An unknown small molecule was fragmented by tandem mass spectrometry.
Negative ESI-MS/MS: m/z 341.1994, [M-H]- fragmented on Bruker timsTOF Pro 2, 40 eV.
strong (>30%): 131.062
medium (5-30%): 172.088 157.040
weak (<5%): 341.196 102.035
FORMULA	C19H26N4O2
SMILES	Cc1nn(-c2ccccc2)cc1NC(=O)NC1CC(C)(C)OC1(C)C
NAME	3-(3-methyl-1-phenyl-1H-pyrazol-4-yl)-1-(2,2,5,5-tetramethyloxolan-3-yl)urea
